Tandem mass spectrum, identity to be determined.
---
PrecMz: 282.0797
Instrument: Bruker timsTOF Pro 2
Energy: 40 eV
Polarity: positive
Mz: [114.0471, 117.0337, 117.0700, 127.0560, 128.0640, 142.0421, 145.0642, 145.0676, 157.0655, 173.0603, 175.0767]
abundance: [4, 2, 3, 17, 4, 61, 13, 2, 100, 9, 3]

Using [M+H]+, the arithmetic 282.0797 - 1.0073 gives 281.0724 Da for M.
Taking C13H15NO4S from the 31 candidates at 10 ppm (+0.9 ppm error, RDBE 7).
MS2 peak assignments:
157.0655 C11H9O+, loss of C2H7NO3S
145.0642 C10H9O+, loss of C3H7NO3S
142.0421 C10H6O+, loss of C3H10NO3S
114.0471 C9H6+, loss of C4H10NO4S
Possible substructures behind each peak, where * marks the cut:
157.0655 *c1ccc2cc(OC)ccc2c1
145.0642 *Oc1ccc2cc(*)ccc2c1
142.0421 *Oc1ccc2cc(*)ccc2c1
Compound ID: N-(2-hydroxyethyl)-6-methoxynaphthalene-2-sulfonamide; molecular formula C13H15NO4S; SMILES COc1ccc2cc(S(=O)(=O)NCCO)ccc2c1
